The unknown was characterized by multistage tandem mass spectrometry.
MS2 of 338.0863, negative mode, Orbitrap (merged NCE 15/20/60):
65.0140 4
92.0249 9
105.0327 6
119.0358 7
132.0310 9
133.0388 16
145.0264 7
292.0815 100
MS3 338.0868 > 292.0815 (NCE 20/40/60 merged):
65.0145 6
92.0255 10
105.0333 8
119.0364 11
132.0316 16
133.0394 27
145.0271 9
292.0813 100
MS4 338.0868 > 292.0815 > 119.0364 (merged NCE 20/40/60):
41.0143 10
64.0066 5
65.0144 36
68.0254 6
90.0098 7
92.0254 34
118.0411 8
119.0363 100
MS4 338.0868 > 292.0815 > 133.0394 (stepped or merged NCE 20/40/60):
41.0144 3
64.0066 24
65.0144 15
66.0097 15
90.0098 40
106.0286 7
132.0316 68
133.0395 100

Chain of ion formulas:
C14H11F3N5O2- -(CH2O2)-> C13H9F3N5- -(C8H6F3N)-> C5H3N4-
C14H11F3N5O2- -(CH2O2)-> C13H9F3N5- -(C8H6F3)-> C5H3N5-
ADDUCT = [M+HCOO]-
FORMULA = C13H10F3N5
SMILES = FC(F)(F)c1cccc(CNc2ncnc3[nH]ncc23)c1
